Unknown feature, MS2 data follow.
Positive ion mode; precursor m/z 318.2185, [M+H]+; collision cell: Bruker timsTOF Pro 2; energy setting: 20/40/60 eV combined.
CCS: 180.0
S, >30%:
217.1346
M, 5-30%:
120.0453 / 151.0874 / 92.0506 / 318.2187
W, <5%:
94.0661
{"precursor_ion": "C18H28N3O2+", "formula": "C18H27N3O2", "rdbe": "7", "groups": "amide, methoxy, tertiary amine, pyridine, pyrrolidine", "smiles": "COC1CCN(C2CCCC2N(C)C(=O)c2cncc(C)c2)C1", "name": "N-[(1R,2S)-2-(3-methoxypyrrolidin-1-yl)cyclopentyl]-N,5-dimethylpyridine-3-carboxamide"}
